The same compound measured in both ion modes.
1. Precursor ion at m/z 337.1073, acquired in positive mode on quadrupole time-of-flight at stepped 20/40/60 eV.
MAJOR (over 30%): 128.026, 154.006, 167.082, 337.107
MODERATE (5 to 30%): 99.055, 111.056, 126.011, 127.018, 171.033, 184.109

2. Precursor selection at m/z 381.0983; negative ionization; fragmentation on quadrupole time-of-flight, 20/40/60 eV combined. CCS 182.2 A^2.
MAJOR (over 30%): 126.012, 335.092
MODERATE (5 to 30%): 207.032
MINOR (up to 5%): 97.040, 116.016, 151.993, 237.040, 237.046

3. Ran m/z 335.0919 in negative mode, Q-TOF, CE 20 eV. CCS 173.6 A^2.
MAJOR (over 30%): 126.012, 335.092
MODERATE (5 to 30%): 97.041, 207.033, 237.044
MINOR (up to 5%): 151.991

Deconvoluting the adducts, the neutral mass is 336.1000 from 337.1073 as [M+H]+; 336.1001 from 381.0983 as [M+HCOO]-; 336.0992 from 335.0919 as [M-H]-.
Which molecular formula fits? C15H17ClN4O3. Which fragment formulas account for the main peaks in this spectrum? from the [M+H]+ precursor, 184.109 C8H14N3O2+; 167.082 C8H11N2O2+; 154.006 C7H5ClNO+; 128.026 C6H7ClN+; 126.011 C6H5ClN+. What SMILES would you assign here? c1nccc(CC(=O)NC2COCC2Oc2cnn(C)c2)c1Cl. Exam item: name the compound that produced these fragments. 2-(3-chloropyridin-4-yl)-N-[(3S,4S)-4-[(1-methyl-1H-pyrazol-4-yl)oxy]oxolan-3-yl]acetamide.
